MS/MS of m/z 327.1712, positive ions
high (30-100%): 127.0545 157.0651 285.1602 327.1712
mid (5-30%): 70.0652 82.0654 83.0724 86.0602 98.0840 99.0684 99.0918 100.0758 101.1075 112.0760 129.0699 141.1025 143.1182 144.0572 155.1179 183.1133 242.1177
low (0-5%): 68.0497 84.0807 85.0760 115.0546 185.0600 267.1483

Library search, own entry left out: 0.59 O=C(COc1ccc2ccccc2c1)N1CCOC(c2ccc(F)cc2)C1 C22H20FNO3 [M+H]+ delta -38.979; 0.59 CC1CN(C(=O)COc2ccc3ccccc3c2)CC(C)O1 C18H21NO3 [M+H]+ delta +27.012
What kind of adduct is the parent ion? [M+H]+
Which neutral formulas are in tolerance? C19H22N2O3 (+2.7 ppm), C15H28ClFO4 (-6.4 ppm), C19H25ClF2 (+8.1 ppm), C13H27ClN2O5 (+9.4 ppm); 40 CHNOPSFCl formulas within 10 ppm
Which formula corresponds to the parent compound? C19H22N2O3
Q: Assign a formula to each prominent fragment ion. 285.1602 C17H21N2O2+; 183.1133 C9H15N2O2+; 157.0651 C11H9O+; 141.1025 C7H13N2O+; 129.0699 C10H9+; 127.0545 C10H7+; 112.0760 C6H10NO+; 99.0918 C5H11N2+
Candidate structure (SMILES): CC(=O)N1CCCN(C(=O)COc2ccc3ccccc3c2)CC1
Instrument: Bruker timsTOF Pro 2
CE: 20/40/60 eV combined
Collision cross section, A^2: 166.6
